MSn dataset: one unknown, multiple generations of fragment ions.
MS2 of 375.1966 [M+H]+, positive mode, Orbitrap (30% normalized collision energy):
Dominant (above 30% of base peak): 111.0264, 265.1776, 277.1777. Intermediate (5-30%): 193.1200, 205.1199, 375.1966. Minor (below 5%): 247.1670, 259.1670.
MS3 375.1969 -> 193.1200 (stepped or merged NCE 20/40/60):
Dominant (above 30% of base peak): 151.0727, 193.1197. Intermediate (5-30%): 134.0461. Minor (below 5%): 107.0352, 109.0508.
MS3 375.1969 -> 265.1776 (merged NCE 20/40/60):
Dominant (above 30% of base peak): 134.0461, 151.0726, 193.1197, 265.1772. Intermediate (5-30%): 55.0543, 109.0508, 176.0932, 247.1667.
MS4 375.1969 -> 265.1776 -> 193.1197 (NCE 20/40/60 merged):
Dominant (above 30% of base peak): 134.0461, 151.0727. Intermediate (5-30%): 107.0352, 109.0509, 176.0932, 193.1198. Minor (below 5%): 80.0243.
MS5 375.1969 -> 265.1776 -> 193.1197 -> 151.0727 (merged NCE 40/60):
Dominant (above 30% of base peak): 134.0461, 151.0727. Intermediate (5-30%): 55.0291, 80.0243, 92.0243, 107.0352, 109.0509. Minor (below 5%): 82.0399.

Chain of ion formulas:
C18H27N6OS+ -(C10H14OS)-> C8H13N6+
C18H27N6OS+ -(C6H6S)-> C12H21N6O+ -(C4H8O)-> C8H13N6+ -(C3H6)-> C5H7N6+
1. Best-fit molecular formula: C18H26N6OS
2. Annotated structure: CCC(CO)Nc1nc(NCc2ccc(C)s2)c2ncn(CCC)c2n1
3. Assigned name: GV-58
